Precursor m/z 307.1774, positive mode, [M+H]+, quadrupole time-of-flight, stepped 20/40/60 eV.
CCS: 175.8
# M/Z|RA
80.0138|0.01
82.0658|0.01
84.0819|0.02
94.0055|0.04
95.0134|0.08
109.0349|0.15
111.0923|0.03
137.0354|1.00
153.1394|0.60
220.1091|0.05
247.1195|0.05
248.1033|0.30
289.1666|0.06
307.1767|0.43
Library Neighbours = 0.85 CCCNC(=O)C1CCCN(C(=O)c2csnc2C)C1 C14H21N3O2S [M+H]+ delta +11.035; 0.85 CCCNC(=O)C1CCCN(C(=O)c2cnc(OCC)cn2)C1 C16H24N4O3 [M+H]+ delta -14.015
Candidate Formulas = C15H22N4O3 (+3.0 ppm), C10H22F4N4O2 (+7.3 ppm), C12H23F5N2O (-9.6 ppm); 16 CHNOPSFCl formulas within 10 ppm
Formula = C15H22N4O3
Precursor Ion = C15H23N4O3+
Smiles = CCCNC(=O)C1CCCN(C(=O)c2ccc(=O)n(C)n2)C1
